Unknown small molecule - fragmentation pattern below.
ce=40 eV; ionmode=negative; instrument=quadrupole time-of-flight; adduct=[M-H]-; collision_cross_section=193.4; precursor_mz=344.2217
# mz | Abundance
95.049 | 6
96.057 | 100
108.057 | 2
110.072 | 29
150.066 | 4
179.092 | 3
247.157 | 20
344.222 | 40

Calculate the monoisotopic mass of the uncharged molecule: 345.2277
Which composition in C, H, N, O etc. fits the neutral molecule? C17H27N7O
How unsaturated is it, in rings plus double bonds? 8
Annotation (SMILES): C(C1CCCN(CC(=O)Nc2cc(C)nn2C)C1)n1nc(C)nc1C
